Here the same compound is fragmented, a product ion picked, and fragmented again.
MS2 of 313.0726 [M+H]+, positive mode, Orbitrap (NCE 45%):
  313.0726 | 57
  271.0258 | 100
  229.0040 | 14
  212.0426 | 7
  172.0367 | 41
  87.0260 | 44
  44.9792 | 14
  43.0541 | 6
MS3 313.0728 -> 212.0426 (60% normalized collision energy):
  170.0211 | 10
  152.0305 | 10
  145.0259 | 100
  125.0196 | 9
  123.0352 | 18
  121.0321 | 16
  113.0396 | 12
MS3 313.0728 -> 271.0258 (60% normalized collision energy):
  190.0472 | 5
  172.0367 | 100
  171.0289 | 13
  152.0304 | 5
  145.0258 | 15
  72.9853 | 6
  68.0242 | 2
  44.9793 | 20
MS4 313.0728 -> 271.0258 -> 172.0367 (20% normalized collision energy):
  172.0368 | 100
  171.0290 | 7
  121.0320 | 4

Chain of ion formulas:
C13H12F3N4S+ -(C3H6)-> C10H6F3N4S+
formula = C13H11F3N4S
smiles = CCCc1nn2c(-c3cccc(C(F)(F)F)c3)nnc2s1
